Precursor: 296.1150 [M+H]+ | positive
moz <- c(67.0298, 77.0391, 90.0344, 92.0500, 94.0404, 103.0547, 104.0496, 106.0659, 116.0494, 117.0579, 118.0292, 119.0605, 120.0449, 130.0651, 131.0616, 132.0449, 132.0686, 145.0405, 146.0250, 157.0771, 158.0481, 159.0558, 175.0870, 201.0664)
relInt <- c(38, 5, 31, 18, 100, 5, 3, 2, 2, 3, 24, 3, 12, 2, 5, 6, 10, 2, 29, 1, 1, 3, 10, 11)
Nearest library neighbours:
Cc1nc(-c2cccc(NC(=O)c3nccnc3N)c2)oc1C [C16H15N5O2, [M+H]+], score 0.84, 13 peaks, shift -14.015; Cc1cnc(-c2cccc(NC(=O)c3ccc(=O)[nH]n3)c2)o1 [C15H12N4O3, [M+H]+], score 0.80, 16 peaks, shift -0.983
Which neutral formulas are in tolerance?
C9H19Cl2N7 (-0.6 ppm), C15H13N5O2 (+2.7 ppm), C9H15F2N5O4 (-5.0 ppm), C12H17N5O2S (-8.7 ppm), C12H23ClNO3P (-9.1 ppm); 29 CHNOPSFCl formulas within 10 ppm
Molecular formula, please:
C15H13N5O2
Which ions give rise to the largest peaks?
201.0664 C11H9N2O2+, 175.0870 C10H11N2O+, 132.0686 C8H8N2+, 120.0449 C7H6NO+, 118.0292 C7H4NO+, 94.0404 C4H4N3+, 92.0500 C6H6N+, 90.0344 C6H4N+
Structure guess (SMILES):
Cc1cnc(-c2cccc(NC(=O)c3nccnc3N)c2)o1
Instrument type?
Bruker timsTOF Pro 2
Energy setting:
60 eV
CCS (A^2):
173.6
